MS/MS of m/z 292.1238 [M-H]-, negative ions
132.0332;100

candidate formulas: C7H18F3N5O4 (0.0 ppm), C13H19N5OS (+0.2 ppm), C14H25Cl2NO (-0.8 ppm), C13H24FNOS2 (+9.4 ppm); 22 CHNOPSFCl formulas within 10 ppm
formula: C13H19N5OS
smiles: CCN(CC)CCSc1nnnn1-c1ccc(O)cc1
instrument: Bruker timsTOF Pro 2
collision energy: 40 eV
ccs: 170.4
